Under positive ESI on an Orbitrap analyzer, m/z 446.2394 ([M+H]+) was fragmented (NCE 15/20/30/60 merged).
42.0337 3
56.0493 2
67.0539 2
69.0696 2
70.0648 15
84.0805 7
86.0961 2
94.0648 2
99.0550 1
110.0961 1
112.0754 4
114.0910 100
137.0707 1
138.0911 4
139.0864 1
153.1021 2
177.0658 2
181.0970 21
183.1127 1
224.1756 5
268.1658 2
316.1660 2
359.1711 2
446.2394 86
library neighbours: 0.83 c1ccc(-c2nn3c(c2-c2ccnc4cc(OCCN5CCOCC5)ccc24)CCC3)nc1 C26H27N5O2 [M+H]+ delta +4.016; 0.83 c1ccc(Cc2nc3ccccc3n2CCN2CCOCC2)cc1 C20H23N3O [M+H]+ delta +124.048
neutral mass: 445.2325
formula: C22H31N5O5
precursor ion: C22H32N5O5+
fragments: 224.1756 C12H22N3O+; 181.0970 C9H13N2O2+; 138.0911 C8H12NO+; 114.0910 C6H12NO+; 112.0754 C6H10NO+; 84.0805 C5H10N+; 70.0648 C4H8N+
diagnostic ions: 84.0805 = tetrahydropyridinium (piperidine type)
smiles: c1cc(-c2noc(N3CCC(C(=O)NCCN4CCOCC4)CC3)n2)cc(OC)c1OC
name: 1-[3-(3,4-DIMETHOXYPHENYL)-1,2,4-OXADIAZOL-5-YL]-N-[2-(MORPHOLIN-4-YL)ETHYL]PIPERIDINE-4-CARBOXAMIDE
